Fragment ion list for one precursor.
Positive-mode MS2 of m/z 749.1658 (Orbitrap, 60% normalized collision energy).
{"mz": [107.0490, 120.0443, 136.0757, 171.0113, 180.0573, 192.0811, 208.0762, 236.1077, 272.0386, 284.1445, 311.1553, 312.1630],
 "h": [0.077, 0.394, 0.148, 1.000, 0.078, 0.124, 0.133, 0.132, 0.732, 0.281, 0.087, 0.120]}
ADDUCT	[M+H]+
PRECURSOR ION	C37H37N2O9S3+
FORMULA	C37H36N2O9S3
NAME	Brillant blue
SMILES	CCN(Cc1cccc(S(=O)(=O)[O-])c1)c1ccc(C(=C2C=CC(=[N+](CC)Cc3cccc(S(=O)(=O)O)c3)C=C2)c2ccccc2S(=O)(=O)O)cc1
